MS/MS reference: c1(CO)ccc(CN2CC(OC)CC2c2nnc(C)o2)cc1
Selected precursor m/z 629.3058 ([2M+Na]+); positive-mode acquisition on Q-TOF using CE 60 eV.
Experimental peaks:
```
220.1340 Th, 100 = C13H18NO2+
326.1484 Th, 68 = C16H21N3NaO3+
121.0656 Th, 20 = C8H9O+
242.1156 Th, 15 = C13H17NNaO2+
```
